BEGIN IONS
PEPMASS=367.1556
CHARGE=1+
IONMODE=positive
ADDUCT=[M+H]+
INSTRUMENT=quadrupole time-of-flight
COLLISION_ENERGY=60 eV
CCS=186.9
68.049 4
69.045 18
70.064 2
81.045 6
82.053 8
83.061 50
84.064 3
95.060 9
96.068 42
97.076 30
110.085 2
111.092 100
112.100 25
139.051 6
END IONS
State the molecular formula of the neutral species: C15H22N6O3S. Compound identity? 4-{[4-ethyl-3-(1H-imidazol-2-yl)piperazin-1-yl]sulfonyl}-1-methyl-1H-pyrrole-2-carboxamide. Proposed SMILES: CCN1CCN(S(=O)(=O)c2cc(C(N)=O)n(C)c2)CC1c1ncc[nH]1.
